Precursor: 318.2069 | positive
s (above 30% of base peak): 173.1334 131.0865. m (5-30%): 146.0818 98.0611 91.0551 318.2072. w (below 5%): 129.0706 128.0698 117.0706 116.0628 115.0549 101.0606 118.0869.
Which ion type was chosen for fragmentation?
[M+H]+
Candidate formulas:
C12H27N7OS (-0.5 ppm), C19H27NO3 (+1.7 ppm), C16H28FNO4 (-1.9 ppm), C17H29F2NS (+2.4 ppm), C14H28ClN5O (+4.4 ppm); 13 CHNOPSFCl formulas within 10 ppm
Composition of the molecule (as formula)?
C19H27NO3
Formula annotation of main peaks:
173.1334 C13H17+; 146.0818 C6H12NO3+; 131.0865 C10H11+
m/z 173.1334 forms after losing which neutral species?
C6H11NO3
Putative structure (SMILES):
CC(C)c1ccc2c(c1)C(NC(=O)C1(O)CCOCC1)CCC2
Which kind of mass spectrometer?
Bruker timsTOF Pro 2
Energy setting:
20/40/60 eV combined
Collision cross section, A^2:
181.1
